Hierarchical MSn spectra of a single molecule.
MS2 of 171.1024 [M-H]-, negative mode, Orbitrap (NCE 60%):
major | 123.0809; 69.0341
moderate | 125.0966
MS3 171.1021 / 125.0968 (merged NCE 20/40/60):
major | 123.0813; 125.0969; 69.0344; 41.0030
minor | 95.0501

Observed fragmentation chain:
C9H15O3-, minus CH2O2 gives C8H13O-
Which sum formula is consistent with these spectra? C9H16O3. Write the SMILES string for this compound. CCC1CCC(O)(C(=O)O)CC1.
